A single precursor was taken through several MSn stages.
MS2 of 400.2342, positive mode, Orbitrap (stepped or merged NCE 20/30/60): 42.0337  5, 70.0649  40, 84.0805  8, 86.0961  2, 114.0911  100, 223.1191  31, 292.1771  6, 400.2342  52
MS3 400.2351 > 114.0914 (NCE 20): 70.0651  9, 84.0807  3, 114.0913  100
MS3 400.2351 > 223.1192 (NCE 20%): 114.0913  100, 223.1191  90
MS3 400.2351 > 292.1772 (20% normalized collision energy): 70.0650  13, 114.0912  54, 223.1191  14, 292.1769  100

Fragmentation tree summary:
C21H30N5O3+ -(C15H18N4O2)-> C6H12NO+
C21H30N5O3+ -(C11H15NO)-> C10H15N4O2+
C21H30N5O3+ -(C7H8O)-> C14H22N5O2+
{"adduct": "[M+H]+", "formula": "C21H29N5O3", "smiles": "COc1ccc(C2CCCN2C(=O)Nc2cnn(CCN3CCOCC3)c2)cc1"}
